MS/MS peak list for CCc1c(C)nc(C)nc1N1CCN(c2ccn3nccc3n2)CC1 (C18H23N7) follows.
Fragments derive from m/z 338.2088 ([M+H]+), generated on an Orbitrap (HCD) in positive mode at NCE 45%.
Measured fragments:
minor [below 5%] at m/z 148.0870,163.1105.
intermediate [5-30%] at m/z 161.0822,338.2090.
dominant [above 30% of base peak] at m/z 178.1340,187.0979.
